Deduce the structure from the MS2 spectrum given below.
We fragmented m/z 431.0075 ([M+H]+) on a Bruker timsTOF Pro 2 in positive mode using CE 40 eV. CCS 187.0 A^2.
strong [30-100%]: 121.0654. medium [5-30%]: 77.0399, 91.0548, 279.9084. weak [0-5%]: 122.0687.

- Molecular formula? C16H16BrFN2O4S
- What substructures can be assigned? amide; methoxy; sulfonamide; benzene ring; aryl fluoride; aryl bromide
- Putative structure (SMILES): c1(S(N)(=O)=O)cc(F)cc(C(=O)N(C)Cc2cccc(OC)c2)c1Br
